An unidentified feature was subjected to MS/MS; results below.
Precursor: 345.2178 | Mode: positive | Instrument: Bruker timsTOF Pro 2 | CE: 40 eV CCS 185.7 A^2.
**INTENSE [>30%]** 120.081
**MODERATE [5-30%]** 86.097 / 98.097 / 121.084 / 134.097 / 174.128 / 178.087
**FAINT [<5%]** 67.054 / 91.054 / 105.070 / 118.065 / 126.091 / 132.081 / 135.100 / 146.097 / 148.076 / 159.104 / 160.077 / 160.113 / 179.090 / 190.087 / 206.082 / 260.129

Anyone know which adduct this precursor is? [M+H]+
Chemical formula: C20H28N2O3
Can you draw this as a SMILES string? Cc1ccc(N(CC(=O)N2CCCCC2)C(=O)COCC2CC2)cc1
Name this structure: 2-(cyclopropylmethoxy)-N-(4-methylphenyl)-N-[2-oxo-2-(piperidin-1-yl)ethyl]acetamide
